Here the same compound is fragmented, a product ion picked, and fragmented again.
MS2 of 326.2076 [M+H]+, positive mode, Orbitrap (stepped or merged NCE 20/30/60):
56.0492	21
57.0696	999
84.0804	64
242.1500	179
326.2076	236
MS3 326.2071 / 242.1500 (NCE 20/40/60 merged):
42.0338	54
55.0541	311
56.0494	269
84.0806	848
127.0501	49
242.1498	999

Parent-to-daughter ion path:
C16H28N3O4+, minus C5H8O gives C11H20N3O3+
Question: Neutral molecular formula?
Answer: C16H27N3O4
Question: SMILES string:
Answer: COCCN1C(=O)CN(C2CCN(C(=O)C(C)(C)C)CC2)C1=O
